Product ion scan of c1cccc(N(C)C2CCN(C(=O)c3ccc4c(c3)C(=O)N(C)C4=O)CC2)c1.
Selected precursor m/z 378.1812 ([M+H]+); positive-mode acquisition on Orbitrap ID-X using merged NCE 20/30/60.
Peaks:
# large (30-100%)
188.0347, 271.1078, 103.0181
# medium (5-30%)
160.0399, 120.0807, 378.1810, 108.0807, 178.0507
